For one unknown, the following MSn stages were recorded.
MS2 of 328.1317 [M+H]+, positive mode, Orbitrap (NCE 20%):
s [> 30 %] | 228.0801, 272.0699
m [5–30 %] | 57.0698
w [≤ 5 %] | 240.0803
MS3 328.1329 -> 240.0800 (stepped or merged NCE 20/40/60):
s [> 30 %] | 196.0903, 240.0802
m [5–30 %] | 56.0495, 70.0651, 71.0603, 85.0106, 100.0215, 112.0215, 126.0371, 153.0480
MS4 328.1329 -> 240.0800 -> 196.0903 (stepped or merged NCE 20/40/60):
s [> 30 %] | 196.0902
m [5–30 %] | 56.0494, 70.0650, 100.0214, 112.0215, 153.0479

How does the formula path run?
C14H22N3O4S+ -(C4H8O2)-> C10H14N3O2S+ -(CO2)-> C9H14N3S+
{"formula": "C14H21N3O4S", "smiles": "Cc1nc(N2CCN(C(=O)OC(C)(C)C)CC2)sc1C(=O)O"}
